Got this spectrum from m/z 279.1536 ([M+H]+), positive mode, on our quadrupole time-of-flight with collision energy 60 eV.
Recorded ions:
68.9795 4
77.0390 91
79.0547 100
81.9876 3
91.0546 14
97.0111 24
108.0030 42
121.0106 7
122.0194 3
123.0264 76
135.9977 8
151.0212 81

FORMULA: C15H22N2OS
SMILES: CCCN(C(=O)c1ccc(SC)cc1)C1CCNC1
